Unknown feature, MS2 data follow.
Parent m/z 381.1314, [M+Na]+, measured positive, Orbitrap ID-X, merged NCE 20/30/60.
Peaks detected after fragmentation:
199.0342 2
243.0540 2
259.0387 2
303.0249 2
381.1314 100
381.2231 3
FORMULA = C20H22O6
SMILES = c1(C(=O)C=Cc2ccc(OC)c(OC)c2)c(OC)cc(OC)cc1OC
NAME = 3,4,2',4',6'-PENTAMETHOXYCHALCONE
